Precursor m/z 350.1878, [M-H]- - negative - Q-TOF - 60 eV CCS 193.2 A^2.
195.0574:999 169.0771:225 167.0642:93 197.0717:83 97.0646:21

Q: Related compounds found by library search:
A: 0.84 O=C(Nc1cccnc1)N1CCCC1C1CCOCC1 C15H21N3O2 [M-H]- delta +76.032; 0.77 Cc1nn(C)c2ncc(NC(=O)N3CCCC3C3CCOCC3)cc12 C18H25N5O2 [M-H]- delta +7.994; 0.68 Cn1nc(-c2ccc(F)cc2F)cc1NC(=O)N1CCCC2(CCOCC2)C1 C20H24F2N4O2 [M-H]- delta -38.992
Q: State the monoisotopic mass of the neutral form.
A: 351.1947
Q: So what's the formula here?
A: C21H25N3O2
Q: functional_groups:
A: urea; benzene ring; pyridine; piperidine
Q: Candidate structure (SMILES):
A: O=C(Nc1ccnc(-c2ccccc2)c1)N1CCCC2(CCOCC2)C1
